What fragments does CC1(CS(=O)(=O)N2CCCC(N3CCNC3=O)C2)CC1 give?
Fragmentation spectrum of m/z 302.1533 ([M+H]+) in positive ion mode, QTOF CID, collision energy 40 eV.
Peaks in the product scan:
<masses>198.0701 170.1293 165.0897 164.0817 153.1034 112.0229 87.0559 84.0808 80.0506</masses>
<heights>7 100 3 10 10 3 3 86 3</heights>
<ion>"C8H12N3OS+" "C8H16N3O+" "" "" "C8H13N2O+" "C5H6NS+" "C3H7N2O+" "C5H10N+" "C5H6N+"</ion>
Ion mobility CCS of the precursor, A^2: 166.4
